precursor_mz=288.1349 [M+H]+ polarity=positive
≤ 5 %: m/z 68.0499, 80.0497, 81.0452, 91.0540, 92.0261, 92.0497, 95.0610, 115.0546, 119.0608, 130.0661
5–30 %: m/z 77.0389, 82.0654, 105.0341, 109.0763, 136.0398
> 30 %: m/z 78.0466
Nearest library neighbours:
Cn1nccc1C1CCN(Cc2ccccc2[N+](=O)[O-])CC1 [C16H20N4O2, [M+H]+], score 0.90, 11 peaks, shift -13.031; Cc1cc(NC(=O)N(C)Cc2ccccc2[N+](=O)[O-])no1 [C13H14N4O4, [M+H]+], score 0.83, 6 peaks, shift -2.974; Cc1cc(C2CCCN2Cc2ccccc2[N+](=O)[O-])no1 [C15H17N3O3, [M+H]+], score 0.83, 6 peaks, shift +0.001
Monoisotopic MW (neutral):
287.1270
Give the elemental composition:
C15H17N3O3
Top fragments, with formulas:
136.0398 C7H6NO2+, 105.0341 C7H5O+, 82.0654 C5H8N+, 78.0466 C6H6+, 77.0389 C6H5+
Informative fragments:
91.0540 = benzyl/tropylium, 77.0389 = phenyl
Tentative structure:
Cc1cc(CN(Cc2ccccc2[N+](=O)[O-])C2CC2)no1
Instrument:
Bruker timsTOF Pro 2
CE:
60 eV
Collision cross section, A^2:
160.5
